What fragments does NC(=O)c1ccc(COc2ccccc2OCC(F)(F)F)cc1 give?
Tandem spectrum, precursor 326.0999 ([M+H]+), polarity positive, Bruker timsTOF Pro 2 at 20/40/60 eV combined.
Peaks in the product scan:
77.0391 3
79.0546 3
89.0392 15
90.0471 59
91.0547 25
92.0623 14
106.0661 53
118.0423 62
134.0610 100
135.0686 79
326.1004 25
